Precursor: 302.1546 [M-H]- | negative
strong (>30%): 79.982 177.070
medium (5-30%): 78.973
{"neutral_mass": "303.1617", "candidate_formulas": "C13H25N3O3S (+0.7 ppm), C21H21NO (-1.4 ppm), C10H23F2N3O5 (+4.3 ppm), C14H26NO4P (+6.4 ppm), C11H24F3N3OS (+8.8 ppm); 20 CHNOPSFCl formulas within 10 ppm", "formula": "C13H25N3O3S", "fragments": "177.070 C6H13N2O2S-; 79.982 H2NO2S-; 78.973 HNO2S-", "groups": "sulfonamide; urea; piperidine", "smiles": "C=CCC(CC)NC(=O)N1CCC(CS(N)(=O)=O)CC1", "instrument": "Bruker timsTOF Pro 2", "collision_energy": "40 eV", "ccs": "179.5"}
